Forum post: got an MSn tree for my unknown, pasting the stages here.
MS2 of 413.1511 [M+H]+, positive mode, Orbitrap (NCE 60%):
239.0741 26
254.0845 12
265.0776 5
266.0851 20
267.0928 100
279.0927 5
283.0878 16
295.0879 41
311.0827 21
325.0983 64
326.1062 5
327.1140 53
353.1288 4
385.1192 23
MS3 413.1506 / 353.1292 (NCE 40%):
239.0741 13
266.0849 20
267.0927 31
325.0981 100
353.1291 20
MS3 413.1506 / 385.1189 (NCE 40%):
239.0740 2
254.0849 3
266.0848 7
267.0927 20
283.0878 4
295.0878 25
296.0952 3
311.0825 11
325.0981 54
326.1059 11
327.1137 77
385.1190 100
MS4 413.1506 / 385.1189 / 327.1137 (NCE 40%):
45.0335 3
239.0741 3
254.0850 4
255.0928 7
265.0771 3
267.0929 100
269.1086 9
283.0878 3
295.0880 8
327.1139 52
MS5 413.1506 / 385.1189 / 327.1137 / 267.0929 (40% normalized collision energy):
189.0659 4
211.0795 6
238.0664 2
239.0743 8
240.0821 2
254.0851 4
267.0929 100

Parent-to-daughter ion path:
C22H22FN2O5+, minus C2H4O2 gives C20H18FN2O3+
C22H22FN2O5+, minus C2H4 gives C20H18FN2O5+, minus C2H2O2 gives C18H16FN2O3+, minus C2H4O2 gives C16H12FN2O+
{"formula": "C22H21FN2O5", "smiles": "N(C(=O)COC)c1ccc2nc(-c3ccc(F)cc3)cc(OCC(=O)OCC)c2c1", "name": "ETHYL 2-{[2-(4-FLUOROPHENYL)-6-(2-METHOXYACETAMIDO)QUINOLIN-4-YL]OXY}ACETATE"}
